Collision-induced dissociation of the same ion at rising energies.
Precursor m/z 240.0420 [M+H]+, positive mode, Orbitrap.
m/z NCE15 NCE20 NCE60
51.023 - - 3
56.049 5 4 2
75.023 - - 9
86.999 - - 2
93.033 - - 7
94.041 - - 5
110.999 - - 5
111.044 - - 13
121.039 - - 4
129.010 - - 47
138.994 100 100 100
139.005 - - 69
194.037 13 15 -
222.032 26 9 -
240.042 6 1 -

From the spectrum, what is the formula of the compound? C11H10ClNO3. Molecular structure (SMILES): O=C(NC1(C(=O)O)CC1)c1ccccc1Cl.
